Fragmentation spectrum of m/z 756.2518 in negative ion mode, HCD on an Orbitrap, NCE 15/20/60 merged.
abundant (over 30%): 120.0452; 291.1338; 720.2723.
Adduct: [M+Cl]-
Neutral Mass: 721.2822
Formula: C41H43N3O7S
Neutral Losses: ClH (hydrogen chloride) to 720.2723
Class: Organoheterocyclic compounds > Azoles > Oxazoles
Smiles: O=C(CCCCCCC(=O)Nc1ccc(C2OC(CSc3nc(-c4ccccc4)c(-c4ccccc4)o3)CC(c3ccc(CO)cc3)O2)cc1)NO
Name: Tubacin
